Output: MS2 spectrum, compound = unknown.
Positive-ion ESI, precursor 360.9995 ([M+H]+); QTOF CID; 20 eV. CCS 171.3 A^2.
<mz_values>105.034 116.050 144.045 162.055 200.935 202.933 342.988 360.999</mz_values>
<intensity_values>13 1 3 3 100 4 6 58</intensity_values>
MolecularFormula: C16H10BrFN2O2. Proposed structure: O=C(Nc1cc(-c2ccccc2)on1)c1cc(F)ccc1Br.
